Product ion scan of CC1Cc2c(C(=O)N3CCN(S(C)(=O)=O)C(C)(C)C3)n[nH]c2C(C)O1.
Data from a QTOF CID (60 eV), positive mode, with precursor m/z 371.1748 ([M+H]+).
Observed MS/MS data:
67.0180 13
77.0387 8
80.0494 4
122.0276 4
135.0559 100
179.0823 24
CCS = 186.1
